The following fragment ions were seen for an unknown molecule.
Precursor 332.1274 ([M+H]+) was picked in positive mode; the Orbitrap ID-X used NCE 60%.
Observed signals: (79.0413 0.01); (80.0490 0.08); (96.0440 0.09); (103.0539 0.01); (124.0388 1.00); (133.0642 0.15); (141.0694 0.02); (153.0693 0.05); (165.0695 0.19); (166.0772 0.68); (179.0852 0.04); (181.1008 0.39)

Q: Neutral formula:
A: C21H17NO3
Q: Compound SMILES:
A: Cc1ccc(C(=O)C(OC(=O)c2ccncc2)c2ccccc2)cc1
